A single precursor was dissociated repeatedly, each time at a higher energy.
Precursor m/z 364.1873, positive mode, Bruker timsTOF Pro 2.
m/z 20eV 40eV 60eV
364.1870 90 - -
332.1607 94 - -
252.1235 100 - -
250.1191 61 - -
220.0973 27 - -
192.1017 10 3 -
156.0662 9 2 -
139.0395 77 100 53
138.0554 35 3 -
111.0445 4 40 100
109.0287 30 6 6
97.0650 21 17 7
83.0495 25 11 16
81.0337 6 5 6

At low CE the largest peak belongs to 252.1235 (C13H18NO4+); by high CE, 111.0445 (C6H7O2+) is largest.
adduct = [M+H]+
formula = C18H25N3O5
smiles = COCc1ccc(C(=O)NC(c2nc(C(C)C)no2)C2CCOCC2)o1
